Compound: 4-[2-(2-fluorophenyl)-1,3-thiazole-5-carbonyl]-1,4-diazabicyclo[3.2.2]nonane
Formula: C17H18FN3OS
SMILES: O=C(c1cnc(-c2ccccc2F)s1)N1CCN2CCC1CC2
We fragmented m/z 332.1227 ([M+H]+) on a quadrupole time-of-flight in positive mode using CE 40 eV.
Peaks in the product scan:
Intense (30-100%):
178.0129 [C9H5FNS+] 206.0076 [C10H5FNOS+]
Moderate (5-30%):
84.0812 [C5H10N+] 222.0389 249.0497 [C12H10FN2OS+]
Faint (0-5%):
180.0281 [C9H7FNS+]
